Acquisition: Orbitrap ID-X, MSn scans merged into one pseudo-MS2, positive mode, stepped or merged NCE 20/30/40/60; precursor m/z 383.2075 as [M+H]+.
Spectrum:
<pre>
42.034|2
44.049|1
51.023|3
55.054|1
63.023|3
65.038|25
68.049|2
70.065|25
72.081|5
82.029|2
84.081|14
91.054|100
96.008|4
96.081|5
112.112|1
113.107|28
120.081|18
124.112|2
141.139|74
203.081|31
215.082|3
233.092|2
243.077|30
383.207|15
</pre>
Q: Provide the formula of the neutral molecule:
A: C21H26N4O3
Q: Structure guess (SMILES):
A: O=C(Cn1c(=O)ccn(Cc2ccccc2)c1=O)N1CCC(N2CCCC2)C1
